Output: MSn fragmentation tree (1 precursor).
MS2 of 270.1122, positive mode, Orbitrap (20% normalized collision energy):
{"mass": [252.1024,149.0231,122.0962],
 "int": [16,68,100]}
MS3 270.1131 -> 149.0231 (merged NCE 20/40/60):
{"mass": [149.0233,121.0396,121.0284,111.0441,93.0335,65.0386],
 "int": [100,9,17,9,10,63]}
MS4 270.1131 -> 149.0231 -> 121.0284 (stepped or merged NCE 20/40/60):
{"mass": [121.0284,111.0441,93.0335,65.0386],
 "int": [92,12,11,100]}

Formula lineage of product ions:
C16H16NO3+ -(C8H11N)-> C8H5O3+ -(CO)-> C7H5O2+
{"adduct": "[M+H]+", "formula": "C16H15NO3", "class": "Benzene and substituted derivatives / Anilides", "smiles": "c1(C(=O)Nc2c(C)cccc2C)ccccc1C(=O)O", "name": "Ftaxilide"}
